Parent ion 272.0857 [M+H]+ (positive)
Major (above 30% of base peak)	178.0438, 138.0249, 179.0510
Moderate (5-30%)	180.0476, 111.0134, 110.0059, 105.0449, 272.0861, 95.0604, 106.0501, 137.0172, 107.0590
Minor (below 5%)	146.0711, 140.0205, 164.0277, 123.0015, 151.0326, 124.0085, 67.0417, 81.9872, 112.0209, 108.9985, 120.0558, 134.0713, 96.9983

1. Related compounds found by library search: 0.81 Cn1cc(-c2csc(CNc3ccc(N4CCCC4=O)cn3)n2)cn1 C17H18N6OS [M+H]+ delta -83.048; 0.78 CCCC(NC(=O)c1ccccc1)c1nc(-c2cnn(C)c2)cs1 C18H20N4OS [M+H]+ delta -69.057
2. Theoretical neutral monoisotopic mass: 271.0779
3. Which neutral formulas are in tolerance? C14H13N3OS (+1.8 ppm), C11H14FN3O2S (-2.4 ppm), C13H18ClNOS (-4.9 ppm), C9H19FNO3PS (-8.5 ppm); 27 CHNOPSFCl formulas within 10 ppm
4. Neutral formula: C14H13N3OS
5. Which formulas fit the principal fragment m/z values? 178.0438 C8H8N3S+; 164.0277 C7H6N3S+
6. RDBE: 10
7. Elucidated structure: Cn1cc(-c2csc(COc3ccccc3)n2)cn1
8. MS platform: Bruker timsTOF Pro 2
9. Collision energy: stepped 20/40/60 eV
10. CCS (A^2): 163.0
